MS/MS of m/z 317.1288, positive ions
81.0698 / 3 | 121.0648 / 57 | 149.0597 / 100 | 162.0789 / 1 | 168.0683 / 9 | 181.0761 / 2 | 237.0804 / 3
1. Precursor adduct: [M+H]+
2. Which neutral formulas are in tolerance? C20H16N2O2 (+1.1 ppm), C10H25N2O5PS (-2.1 ppm), C8H19F2N6O3P (-2.9 ppm), C11H22ClFN2O5 (+4.4 ppm); 28 CHNOPSFCl formulas within 5 ppm
3. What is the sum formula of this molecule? C20H16N2O2
4. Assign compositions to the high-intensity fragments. 168.0683 C11H8N2+; 149.0597 C9H9O2+; 121.0648 C8H9O+
5. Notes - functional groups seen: ester, benzene ring, imidazole
6. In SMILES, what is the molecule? CC(=O)Oc1ccc(Cn2cnc3cc4ccccc4cc32)cc1
7. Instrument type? Orbitrap ID-X
8. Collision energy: NCE 45%
